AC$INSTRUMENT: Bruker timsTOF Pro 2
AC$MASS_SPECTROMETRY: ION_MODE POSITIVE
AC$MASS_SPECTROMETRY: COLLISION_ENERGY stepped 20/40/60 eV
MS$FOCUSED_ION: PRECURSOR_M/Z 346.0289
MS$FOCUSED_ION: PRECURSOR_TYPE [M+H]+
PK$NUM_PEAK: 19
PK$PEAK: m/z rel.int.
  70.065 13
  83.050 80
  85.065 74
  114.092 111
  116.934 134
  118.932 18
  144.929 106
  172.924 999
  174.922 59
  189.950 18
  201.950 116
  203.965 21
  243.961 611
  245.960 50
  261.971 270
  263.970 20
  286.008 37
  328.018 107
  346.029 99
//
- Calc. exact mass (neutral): 345.0212
- Suggest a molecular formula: C13H16BrNO5
- Annotated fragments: 261.971 C8H9BrNO4+; 243.961 C8H7BrNO3+; 201.950 C6H5BrNO2+; 172.924 C5H2BrO2+; 116.934 C3H2Br+
- From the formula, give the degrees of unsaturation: 6
- Tentative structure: O=C(O)CCN(C(=O)c1coc(Br)c1)C1CCOCC1
- Assigned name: 3-[1-(5-bromofuran-3-yl)-N-(oxan-4-yl)formamido]propanoic acid
